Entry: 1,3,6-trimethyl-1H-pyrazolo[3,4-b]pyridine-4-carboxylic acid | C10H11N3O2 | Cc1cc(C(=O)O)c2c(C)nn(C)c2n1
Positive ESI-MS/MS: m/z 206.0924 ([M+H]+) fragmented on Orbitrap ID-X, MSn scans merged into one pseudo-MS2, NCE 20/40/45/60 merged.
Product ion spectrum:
65.038 9
89.039 4
91.054 5
92.049 7
93.057 4
94.065 12
110.060 16
117.057 7
118.053 4
118.065 16
119.060 4
146.071 18
147.079 4
160.087 3
178.098 5
206.093 100
